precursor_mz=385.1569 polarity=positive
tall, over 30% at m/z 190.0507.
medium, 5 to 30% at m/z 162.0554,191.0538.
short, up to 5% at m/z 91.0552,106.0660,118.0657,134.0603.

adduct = [M+H]+
candidate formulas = C16H31Cl2N2O2P (-1.0 ppm), C21H21FN2O4 (+2.8 ppm), C14H29N2O6PS (+3.2 ppm), C20H29ClO3S (-7.7 ppm); 113 CHNOPSFCl formulas within 10 ppm
formula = C21H21FN2O4
groups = amide; carbamate; benzene ring; aryl fluoride
smiles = O=C1OCCN1c1cccc(C(=O)N(c2cccc(F)c2)C2CCOCC2)c1
instrument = Bruker timsTOF Pro 2
collision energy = 40 eV
ccs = 187.9
